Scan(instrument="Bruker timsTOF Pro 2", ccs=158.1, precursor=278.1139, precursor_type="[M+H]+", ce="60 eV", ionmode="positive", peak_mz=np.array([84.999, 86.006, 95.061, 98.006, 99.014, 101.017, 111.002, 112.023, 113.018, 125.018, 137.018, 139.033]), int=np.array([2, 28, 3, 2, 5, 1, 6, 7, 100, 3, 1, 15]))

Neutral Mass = 277.1060
Precursor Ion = C11H18F2N3OS+
Fragments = 86.006 C3H4NS+
Formula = C11H17F2N3OS
Rdbe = 4
Groups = alcohol, secondary amine, piperidine, thiazole
Name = 2,2-difluoro-3-{[1-(1,3-thiazol-2-yl)piperidin-4-yl]amino}propan-1-ol
Smiles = OCC(F)(F)CNC1CCN(c2nccs2)CC1
